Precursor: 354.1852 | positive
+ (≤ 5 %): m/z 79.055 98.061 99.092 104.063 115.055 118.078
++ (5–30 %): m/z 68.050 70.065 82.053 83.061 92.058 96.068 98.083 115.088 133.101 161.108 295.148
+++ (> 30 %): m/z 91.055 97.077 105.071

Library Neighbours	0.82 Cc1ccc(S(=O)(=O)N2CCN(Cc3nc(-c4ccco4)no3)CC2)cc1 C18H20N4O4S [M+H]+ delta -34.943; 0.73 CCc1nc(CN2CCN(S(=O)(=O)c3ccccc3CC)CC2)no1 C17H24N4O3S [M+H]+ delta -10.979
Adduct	[M+H]+
Formula	C17H27N3O3S
Precursor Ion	C17H28N3O3S+
Fragments	133.101 C10H13+, 105.071 C8H9+, 97.077 C5H9N2+, 91.055 C7H7+, 83.061 C4H7N2+
Diagnostic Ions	91.055 = benzyl/tropylium
Smiles	O=S(=O)(c1ccc(C(C)CC)cc1)N1CCN(CCC(N)=O)CC1
Name	3-{4-[4-(butan-2-yl)benzenesulfonyl]piperazin-1-yl}propanamide
Instrument	Bruker timsTOF Pro 2
Collision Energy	60 eV
Ccs	192.8
